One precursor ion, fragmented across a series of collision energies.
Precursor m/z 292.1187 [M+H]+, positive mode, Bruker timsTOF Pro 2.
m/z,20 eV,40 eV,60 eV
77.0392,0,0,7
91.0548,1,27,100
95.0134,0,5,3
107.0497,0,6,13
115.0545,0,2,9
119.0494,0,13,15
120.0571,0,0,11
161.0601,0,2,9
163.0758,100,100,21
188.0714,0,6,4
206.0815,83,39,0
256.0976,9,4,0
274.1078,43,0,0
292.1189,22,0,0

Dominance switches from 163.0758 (C10H11O2+) to 91.0548 (C7H7+) across the collision energy range.
Fragmentation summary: 274.1078 C15H16NO4+; 206.0815 C11H12NO3+; 163.0758 C10H11O2+; 120.0571 C8H8O+; 119.0494 C8H7O+; 107.0497 C7H7O+; 91.0548 C7H7+. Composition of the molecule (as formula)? C15H17NO5. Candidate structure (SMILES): O=C(O)C1(C(=O)NCCc2ccc3c(c2)OCCO3)CC1.
